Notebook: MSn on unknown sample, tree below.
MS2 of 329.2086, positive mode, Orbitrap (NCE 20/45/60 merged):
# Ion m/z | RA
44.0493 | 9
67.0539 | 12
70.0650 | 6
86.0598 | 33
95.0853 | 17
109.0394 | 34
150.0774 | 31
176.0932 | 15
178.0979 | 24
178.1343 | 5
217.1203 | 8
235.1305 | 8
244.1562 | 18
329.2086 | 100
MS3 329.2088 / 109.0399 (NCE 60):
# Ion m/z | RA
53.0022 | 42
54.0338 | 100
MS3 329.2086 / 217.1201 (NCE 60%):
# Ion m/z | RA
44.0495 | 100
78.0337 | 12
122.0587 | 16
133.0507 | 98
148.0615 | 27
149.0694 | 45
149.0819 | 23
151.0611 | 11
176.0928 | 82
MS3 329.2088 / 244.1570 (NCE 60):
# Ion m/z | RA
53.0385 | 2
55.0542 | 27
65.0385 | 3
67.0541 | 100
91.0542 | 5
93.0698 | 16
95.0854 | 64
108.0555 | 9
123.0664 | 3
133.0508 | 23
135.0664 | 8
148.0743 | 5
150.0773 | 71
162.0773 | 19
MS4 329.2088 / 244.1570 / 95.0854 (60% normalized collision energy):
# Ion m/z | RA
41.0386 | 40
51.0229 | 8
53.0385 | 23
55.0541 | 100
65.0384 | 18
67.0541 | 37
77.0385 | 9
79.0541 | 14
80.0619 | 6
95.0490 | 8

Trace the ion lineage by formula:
C17H25N6O+, minus C7H12O gives C10H13N6+
- Adduct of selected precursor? [M+H]+
- Elemental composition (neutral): C17H24N6O
- Write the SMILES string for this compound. C(C)(=O)N1CCN(c2ncnc3c2cnn3C)CC12CCCCC2
